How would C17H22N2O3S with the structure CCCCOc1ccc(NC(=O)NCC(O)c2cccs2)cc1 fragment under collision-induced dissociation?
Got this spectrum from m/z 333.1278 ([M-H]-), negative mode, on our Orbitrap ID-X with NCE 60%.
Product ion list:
major (above 30% of base peak): 140.0168, 107.0370, 84.0085, 82.9955, 41.9980
moderate (5-30%): 85.0111
minor (below 5%): 200.0141, 92.0379
